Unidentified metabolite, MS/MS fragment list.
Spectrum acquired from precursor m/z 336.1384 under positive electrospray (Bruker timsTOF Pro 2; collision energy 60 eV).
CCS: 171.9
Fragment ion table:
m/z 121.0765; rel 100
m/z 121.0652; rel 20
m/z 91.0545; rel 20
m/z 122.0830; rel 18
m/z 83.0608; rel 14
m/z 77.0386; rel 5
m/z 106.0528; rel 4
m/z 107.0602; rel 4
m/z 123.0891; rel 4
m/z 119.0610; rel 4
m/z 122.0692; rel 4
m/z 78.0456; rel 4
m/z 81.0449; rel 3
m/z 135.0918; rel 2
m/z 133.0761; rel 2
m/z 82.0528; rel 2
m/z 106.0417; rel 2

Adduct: [M+H]+
Formula: C16H21N3O3S
Groups: methoxy; sulfonamide; benzene ring; imidazole
Smiles: COc1cccc(CS(=O)(=O)NCC2CCn3ccnc3C2)c1
